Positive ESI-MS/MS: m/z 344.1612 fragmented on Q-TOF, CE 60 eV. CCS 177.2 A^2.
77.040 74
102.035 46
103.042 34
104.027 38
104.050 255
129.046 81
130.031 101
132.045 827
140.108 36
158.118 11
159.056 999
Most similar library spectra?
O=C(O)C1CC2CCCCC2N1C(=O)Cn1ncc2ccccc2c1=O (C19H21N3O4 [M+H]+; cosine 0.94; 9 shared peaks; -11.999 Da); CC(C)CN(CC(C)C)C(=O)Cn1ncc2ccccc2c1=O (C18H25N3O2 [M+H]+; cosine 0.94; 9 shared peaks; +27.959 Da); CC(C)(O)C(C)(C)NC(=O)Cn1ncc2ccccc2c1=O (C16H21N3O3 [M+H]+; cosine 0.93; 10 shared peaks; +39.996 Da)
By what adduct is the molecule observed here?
[M+H]+
Determine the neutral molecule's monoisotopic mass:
343.1532
Top-ranked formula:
C18H21N3O4
Ion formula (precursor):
C18H22N3O4+
Product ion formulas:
159.056 C9H7N2O+; 130.031 C8H4NO+; 104.050 C7H6N+
Proposed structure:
O=C(O)CCC1CCCCN1C(=O)Cn1ncc2ccccc2c1=O
